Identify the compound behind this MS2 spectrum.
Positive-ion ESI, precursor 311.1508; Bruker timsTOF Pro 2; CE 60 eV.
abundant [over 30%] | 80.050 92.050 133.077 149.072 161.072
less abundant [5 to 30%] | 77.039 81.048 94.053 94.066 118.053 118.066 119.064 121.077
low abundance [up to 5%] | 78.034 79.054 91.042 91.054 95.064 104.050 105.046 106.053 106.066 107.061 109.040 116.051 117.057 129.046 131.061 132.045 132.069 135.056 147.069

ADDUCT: [M+H]+
NEUTRAL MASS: 310.1430
PRECURSOR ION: C17H19N4O2+
FRAGMENTS: 161.072 C9H9N2O+, 149.072 C8H9N2O+, 133.077 C8H9N2+, 121.077 C7H9N2+, 118.066 C8H8N+, 118.053 C7H6N2+, 94.053 C5H6N2+, 92.050 C6H6N+
DIAGNOSTIC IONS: 77.039 = phenyl
FORMULA: C17H18N4O2
RDBE: 11
GROUPS: amide, lactam, benzene ring, pyrazole
SMILES: CN1C(=O)CN(C(=O)c2cc(C3CC3)nn2C)c2ccccc21
